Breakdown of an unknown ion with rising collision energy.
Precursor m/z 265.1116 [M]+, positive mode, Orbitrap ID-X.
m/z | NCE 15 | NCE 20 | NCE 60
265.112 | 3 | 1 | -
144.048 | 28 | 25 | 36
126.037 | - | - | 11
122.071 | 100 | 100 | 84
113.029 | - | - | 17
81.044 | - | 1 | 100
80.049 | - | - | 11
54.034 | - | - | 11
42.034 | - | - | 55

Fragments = 144.048 C6H10NOS+, 126.037 C6H8NS+, 122.071 C6H8N3+, 113.029 C5H7NS+
Formula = C12H17N4OS+
Class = Diazines / Pyrimidines and pyrimidine derivatives
Np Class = Alkaloids > Nicotinic acid alkaloids > Pyridine alkaloids
Smiles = Cc1ncc(C[n+]2csc(CCO)c2C)c(N)n1
Name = thiamine
